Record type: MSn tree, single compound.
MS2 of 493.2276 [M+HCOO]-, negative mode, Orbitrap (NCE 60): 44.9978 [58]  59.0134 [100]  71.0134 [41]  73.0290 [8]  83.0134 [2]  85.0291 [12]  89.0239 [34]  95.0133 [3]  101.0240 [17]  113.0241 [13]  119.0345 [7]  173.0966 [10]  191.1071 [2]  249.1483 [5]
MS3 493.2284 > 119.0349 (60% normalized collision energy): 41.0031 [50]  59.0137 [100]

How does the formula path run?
C22H37O12- -(C18H30O8)-> C4H7O4-
Q: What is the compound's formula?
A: C21H36O10
Q: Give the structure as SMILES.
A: CC(C)(OC1OC(CO)C(O)C(O)C1O)C1CCC(O)(CO)C2CC(=O)C(C)(O)C2C1
Q: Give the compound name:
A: Atractyloside A
